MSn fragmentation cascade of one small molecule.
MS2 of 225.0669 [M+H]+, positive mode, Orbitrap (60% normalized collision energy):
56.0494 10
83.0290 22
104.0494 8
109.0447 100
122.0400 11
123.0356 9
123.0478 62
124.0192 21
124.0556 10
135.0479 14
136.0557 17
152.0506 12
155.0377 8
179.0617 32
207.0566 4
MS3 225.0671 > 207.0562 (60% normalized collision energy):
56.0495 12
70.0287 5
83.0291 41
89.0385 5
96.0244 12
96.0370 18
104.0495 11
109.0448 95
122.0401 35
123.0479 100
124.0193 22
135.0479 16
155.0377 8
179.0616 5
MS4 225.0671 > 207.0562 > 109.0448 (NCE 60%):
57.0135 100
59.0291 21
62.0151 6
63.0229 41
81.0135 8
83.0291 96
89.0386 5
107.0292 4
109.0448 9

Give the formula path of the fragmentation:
C10H10FN2O3+ -(H2O)-> C10H8FN2O2+
Which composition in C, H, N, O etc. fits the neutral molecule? C10H9FN2O3. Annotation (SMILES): O=C(O)c1cc(N2CCNC2=O)ccc1F.
